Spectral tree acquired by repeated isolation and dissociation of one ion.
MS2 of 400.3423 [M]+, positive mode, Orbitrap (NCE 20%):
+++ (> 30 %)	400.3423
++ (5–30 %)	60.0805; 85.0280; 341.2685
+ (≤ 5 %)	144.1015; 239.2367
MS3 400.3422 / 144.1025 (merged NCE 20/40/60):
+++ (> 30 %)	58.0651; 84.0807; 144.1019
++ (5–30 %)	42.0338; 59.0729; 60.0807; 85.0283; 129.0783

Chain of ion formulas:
C23H46NO4+, minus C16H32O2 gives C7H14NO2+
Q: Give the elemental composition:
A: C23H46NO4+
Q: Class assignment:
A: Fatty acid esters
Q: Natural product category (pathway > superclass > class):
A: Fatty acids > Fatty esters
Q: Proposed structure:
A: CCCCCCCCCCCCCCCC(=O)OC(CC(=O)O)C[N+](C)(C)C
Q: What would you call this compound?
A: Palmitoylcarnitine
Q: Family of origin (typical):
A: Hominidae
